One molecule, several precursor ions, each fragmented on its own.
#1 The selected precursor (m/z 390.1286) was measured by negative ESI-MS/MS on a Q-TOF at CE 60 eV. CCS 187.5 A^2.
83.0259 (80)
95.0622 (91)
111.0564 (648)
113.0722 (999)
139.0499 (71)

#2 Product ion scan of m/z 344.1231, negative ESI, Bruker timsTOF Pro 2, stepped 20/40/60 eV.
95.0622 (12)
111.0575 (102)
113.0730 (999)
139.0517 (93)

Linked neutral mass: 345.1304 from 390.1286 as [M+HCOO]-; 345.1304 from 344.1231 as [M-H]-
{"formula": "C15H18F3N3O3", "fragments": "from the [M+HCOO]- precursor, 113.0722 C5H9N2O-; 111.0564 C5H7N2O-", "smiles": "COc1ccc(CNC(=O)NCC(=O)NC2CC2)c(C(F)(F)F)c1", "name": "N-cyclopropyl-2-[({[4-methoxy-2-(trifluoromethyl)phenyl]methyl}carbamoyl)amino]acetamide"}
